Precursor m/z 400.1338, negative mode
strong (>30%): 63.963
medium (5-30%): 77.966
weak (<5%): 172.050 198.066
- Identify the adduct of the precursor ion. [M-H]-
- Which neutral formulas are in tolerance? C20H23N3O4S (+0.4 ppm), C17H30ClF2NOS2 (-3.7 ppm), C16H25ClN5O3P (+6.8 ppm), C17H33Cl2NOS2 (+7.5 ppm), C17H24F5NO2S (-9.3 ppm); 133 CHNOPSFCl formulas within 10 ppm
- Formula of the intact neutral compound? C20H23N3O4S
- Output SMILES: COc1cc(OC)cc(C(NS(=O)(=O)Cc2ccccc2)c2nccn2C)c1
- Instrument: Bruker timsTOF Pro 2
- Energy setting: 60 eV
- CCS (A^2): 193.1
